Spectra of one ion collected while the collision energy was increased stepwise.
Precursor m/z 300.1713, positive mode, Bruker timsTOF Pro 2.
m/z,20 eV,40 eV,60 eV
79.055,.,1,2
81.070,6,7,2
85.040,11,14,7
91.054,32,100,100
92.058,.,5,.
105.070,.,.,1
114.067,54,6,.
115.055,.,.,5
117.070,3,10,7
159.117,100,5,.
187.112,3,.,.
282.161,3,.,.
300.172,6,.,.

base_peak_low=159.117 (C12H15+); base_peak_high=91.054 (C7H7+)
Which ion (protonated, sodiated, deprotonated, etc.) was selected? [M+H]+. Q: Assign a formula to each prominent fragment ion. 159.117 C12H15+, 117.070 C9H9+, 114.067 C4H8N3O+, 91.054 C7H7+, 85.040 C3H5N2O+. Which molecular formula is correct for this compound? C17H21N3O2. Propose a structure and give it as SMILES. Cc1nnc(CNC(=O)C2CCC(c3ccccc3)CC2)o1.
